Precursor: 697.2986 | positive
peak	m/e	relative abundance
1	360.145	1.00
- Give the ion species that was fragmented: [2M+Na]+
- Monoisotopic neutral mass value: 337.1539
- Neutral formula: C18H19N5O2
- Best-matching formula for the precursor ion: C36H38N10NaO4+
- Which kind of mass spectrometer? Bruker timsTOF Pro 2
- Collision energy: 40 eV
- CCS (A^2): 266.9
